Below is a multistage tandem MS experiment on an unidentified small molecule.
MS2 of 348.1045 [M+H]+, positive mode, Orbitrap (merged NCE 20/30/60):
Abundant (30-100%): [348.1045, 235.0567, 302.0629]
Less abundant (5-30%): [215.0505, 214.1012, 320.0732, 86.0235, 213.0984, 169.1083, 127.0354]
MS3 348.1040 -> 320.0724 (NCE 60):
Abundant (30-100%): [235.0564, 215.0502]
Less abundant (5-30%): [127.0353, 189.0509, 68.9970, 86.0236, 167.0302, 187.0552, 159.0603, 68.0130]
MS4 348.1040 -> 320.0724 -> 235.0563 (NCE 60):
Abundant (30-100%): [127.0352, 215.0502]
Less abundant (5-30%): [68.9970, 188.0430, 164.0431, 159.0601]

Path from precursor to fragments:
C18H16F2NO4+ -(C2H4)-> C16H12F2NO4+ -(C3H3NO2)-> C13H9F2O2+
Question: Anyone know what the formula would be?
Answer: C18H15F2NO4
Question: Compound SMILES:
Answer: c1(F)cc(F)ccc1C1C(C(=O)OCC)=C(N)Oc2cc(O)ccc21
